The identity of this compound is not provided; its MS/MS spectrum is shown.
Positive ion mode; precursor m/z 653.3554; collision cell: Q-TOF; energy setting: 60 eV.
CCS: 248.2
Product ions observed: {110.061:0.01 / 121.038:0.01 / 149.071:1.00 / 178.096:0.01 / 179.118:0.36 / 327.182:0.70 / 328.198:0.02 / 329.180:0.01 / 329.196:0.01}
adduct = [2M+H]+
fragments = 327.182 C18H23N4O2+, 179.118 C10H15N2O+, 149.071 C8H9N2O+
formula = C18H22N4O2
rdbe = 10
smiles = O=C(c1[nH]nc2c1CCCC2)N1CCC(OCc2ccncc2)C1
